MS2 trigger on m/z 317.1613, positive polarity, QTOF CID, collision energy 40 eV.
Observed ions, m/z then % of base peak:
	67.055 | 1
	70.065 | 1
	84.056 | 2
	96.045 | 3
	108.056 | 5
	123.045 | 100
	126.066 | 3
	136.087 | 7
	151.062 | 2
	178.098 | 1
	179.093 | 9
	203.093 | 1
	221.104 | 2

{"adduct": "[M+H]+", "formula": "C16H20N4O3", "smiles": "C(=O)(c1oc(C)cc1C)N1CCC(n2ccc(NC(C)=O)n2)C1"}
